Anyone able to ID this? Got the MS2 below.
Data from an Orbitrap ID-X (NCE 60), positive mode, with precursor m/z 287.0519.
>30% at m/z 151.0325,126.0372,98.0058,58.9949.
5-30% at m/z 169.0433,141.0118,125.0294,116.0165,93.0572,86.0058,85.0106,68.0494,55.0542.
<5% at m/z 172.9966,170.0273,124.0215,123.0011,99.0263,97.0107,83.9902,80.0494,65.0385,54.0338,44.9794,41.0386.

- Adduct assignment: [M+H]+
- Molecular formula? C11H14N2O3S2
- Elucidated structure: O=C(NS(=O)(=O)C1CCC1)c1cnc(C2CC2)s1
